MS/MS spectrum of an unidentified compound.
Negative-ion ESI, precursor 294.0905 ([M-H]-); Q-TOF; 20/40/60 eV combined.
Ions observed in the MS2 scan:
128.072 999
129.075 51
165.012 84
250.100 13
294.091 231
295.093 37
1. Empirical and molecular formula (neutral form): C15H18ClNO3
2. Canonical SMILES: O=C(O)C1CCCCN1C(=O)CCc1ccc(Cl)cc1
